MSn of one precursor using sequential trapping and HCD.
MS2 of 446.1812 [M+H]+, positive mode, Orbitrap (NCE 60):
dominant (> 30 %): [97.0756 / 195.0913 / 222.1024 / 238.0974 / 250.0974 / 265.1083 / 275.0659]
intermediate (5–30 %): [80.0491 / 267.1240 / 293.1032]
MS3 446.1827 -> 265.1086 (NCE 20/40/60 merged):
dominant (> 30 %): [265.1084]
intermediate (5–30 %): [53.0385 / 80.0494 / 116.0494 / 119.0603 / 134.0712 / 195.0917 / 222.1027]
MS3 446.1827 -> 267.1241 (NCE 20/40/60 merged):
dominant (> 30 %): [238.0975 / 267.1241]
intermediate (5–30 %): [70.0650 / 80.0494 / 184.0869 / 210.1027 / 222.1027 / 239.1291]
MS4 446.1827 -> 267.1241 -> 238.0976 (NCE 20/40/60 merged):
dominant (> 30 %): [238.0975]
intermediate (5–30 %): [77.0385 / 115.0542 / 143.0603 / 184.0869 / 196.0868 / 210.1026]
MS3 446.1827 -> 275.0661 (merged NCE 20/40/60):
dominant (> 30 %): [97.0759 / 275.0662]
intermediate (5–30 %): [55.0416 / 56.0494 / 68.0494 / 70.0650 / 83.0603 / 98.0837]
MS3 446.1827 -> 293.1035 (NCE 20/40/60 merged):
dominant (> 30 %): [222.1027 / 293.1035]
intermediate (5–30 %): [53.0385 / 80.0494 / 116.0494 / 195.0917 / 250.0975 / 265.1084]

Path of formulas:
C24H24N5O4+ -(C9H11NO3)-> C15H13N4O+
C24H24N5O4+ -(C9H9NO3)-> C15H15N4O+ -(CH3N)-> C14H12N3O+
C24H24N5O4+ -(C8H11NO2)-> C16H13N4O2+
{"formula": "C24H23N5O4", "smiles": "COc1cc(NC(=O)N2CCc3c(nc4cc(-c5ccccc5)[nH]n4c3=O)C2)cc(OC)c1"}
